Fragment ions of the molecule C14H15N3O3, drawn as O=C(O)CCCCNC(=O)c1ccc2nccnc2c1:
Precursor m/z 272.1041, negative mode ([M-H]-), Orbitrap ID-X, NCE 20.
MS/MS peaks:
| m/z | rel. int. | ion |
|---|---|---|
| 129.0454 | 73 | C8H5N2- |
| 147.0558 | 75 |  |
| 172.0511 | 104 | C9H6N3O- |
| 228.1140 | 134 | C13H14N3O- |
| 254.0926 | 27 | C14H12N3O2- |
| 272.1039 | 999 | C14H14N3O3- |
